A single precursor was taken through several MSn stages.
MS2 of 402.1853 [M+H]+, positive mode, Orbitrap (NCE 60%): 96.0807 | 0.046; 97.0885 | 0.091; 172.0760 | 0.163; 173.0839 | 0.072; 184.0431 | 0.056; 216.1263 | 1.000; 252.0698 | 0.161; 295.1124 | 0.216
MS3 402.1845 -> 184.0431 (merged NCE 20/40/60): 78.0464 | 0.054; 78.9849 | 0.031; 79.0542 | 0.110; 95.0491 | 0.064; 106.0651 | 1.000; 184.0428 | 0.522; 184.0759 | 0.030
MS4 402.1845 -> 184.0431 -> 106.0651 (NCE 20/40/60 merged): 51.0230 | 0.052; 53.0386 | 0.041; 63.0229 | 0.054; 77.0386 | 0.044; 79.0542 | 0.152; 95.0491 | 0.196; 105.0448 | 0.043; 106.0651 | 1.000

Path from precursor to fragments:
C21H28N3O3S+ -(C13H18N2O)-> C8H10NO2S+ -(CH2O2S)-> C7H8N+
formula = C21H27N3O3S
class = Carbonyl compounds
smiles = Cc1cccc(CCN2CCC(C(=O)c3ccc(NS(C)(=O)=O)cc3)CC2)n1
